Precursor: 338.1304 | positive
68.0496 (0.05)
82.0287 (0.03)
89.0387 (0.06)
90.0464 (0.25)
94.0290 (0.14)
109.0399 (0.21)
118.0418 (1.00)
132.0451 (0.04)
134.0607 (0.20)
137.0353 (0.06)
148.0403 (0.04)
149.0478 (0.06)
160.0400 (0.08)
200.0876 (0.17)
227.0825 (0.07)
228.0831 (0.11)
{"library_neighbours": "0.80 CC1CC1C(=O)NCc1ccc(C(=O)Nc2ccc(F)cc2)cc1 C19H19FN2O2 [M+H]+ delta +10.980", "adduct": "[M+H]+", "formula": "C19H16FN3O2", "fragments": "228.0831 C14H11FNO+, 200.0876 C13H11FN+, 160.0400 C9H6NO2+, 109.0399 C5H5N2O+, 94.0290 C5H4NO+", "smiles": "O=C(Nc1ccc(F)cc1)c1ccc(CNC(=O)c2ccc[nH]2)cc1", "instrument": "Bruker timsTOF Pro 2", "collision_energy": "40 eV", "ccs": "189.3"}
